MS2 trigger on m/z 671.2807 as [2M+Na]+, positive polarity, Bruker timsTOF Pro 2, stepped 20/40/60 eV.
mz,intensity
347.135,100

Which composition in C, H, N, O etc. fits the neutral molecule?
C17H19F3N2O
